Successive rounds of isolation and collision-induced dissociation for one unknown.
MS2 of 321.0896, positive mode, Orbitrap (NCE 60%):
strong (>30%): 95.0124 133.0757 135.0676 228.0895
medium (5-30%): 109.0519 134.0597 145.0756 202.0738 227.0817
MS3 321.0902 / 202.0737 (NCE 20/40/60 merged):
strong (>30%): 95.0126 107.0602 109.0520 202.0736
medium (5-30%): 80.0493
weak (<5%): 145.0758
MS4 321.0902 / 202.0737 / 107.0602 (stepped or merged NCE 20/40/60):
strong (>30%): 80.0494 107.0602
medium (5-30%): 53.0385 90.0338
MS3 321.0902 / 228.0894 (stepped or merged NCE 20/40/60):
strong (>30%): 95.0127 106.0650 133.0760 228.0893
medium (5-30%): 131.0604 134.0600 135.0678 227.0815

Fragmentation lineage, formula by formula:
C15H17N2O4S+, minus C4H7O2S gives C11H10N2O2+, minus C5H3O2 gives C6H7N2+
C15H17N2O4S+, minus C2H5O2S gives C13H12N2O2+
{"adduct": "[M+H]+", "formula": "C15H16N2O4S", "smiles": "O=C(Nc1ccc(N2CCCCS2(=O)=O)cc1)c1ccco1"}
